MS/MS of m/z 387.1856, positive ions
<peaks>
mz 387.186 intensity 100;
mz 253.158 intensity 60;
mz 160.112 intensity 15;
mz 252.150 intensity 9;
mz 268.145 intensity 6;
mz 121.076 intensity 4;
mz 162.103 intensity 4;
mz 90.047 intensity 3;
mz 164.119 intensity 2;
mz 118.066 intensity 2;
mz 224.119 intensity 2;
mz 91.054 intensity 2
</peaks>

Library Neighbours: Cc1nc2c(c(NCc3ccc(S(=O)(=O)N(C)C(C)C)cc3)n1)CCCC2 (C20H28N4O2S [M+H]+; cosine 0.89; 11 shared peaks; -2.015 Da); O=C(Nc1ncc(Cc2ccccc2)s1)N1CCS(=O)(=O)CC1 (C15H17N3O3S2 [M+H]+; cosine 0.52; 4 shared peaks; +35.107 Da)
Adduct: [M+H]+
Candidate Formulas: C15H29F2N2O5P (+0.3 ppm), C20H26N4O2S (+1.8 ppm), C15H26F4N4OS (+5.1 ppm), C15H24ClFN8O (+9.7 ppm); 90 CHNOPSFCl formulas within 10 ppm
Formula: C20H26N4O2S
Groups: sulfonamide, benzene ring, pyrrolidine, pyrimidine
Name: 2-methyl-N-{[4-(pyrrolidine-1-sulfonyl)phenyl]methyl}-5,6,7,8-tetrahydroquinazolin-4-amine
Smiles: Cc1nc2c(c(NCc3ccc(S(=O)(=O)N4CCCC4)cc3)n1)CCCC2
Instrument: Bruker timsTOF Pro 2
Collision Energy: stepped 20/40/60 eV
Ccs: 206.1
